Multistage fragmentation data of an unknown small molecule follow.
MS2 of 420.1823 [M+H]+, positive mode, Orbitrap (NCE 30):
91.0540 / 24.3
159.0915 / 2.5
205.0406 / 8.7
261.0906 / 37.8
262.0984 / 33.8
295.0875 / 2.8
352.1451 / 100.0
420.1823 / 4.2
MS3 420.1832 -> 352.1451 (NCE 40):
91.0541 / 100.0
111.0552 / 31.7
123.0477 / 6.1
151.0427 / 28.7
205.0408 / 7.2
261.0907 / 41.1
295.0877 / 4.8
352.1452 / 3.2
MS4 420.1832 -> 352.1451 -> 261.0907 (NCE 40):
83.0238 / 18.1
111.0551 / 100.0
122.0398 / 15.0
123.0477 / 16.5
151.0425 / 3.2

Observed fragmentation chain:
C23H23FN5O2+ -(C3H4N2)-> C20H19FN3O2+
{"formula": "C23H22FN5O2", "smiles": "c1(COc2cn(-c3ccc(F)cc3)nc2C(=O)NCCCn2ccnc2)ccccc1"}
